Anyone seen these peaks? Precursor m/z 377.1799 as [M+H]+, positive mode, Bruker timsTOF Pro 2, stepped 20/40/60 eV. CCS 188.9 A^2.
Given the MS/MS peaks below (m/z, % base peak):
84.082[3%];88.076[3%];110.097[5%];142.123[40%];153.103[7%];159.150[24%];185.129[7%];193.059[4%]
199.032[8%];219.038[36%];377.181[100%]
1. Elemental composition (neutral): C16H23F3N4O3
2. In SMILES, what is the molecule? COCCN1CCC(NC(=O)Nc2cnc(C(F)(F)F)cc2OC)CC1
